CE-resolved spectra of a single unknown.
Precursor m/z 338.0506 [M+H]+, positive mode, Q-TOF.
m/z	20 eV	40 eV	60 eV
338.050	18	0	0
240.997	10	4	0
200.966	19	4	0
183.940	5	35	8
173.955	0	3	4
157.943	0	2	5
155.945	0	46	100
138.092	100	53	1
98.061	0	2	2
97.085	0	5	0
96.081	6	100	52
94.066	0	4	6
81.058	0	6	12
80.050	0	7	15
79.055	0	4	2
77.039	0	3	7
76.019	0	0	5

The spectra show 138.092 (C8H12NO+) as the strongest signal at low energy, with 155.945 (C5H3BrN+) taking its place at high energy.
What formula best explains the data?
C14H16BrN3O2
Annotation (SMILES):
Cc1noc(C)c1C(C)(C)NC(=O)c1ccc(Br)cn1
